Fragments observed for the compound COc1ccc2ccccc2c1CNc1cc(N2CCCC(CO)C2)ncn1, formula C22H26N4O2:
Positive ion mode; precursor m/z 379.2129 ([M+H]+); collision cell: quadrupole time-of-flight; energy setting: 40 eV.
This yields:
#m/z  интенсивность  отнесение
115.055  5  C9H7+
128.063  2  C10H8+
141.070  52  C11H9+
143.086  6  C11H11+
171.081  100  C12H11O+
221.141  53  C11H17N4O+
347.187  5  C21H23N4O+
Ion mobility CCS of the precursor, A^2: 195.2
